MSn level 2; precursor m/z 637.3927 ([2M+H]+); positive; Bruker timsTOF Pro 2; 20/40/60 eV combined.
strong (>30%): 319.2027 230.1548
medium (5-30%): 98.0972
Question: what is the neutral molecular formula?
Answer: C18H26N2O3
Question: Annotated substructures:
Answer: carboxylic acid; amide; tertiary amine; benzene ring
Question: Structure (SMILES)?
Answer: C1CC(N(C)CC(=O)O)CCN(C(=O)Cc2ccc(C)cc2)C1
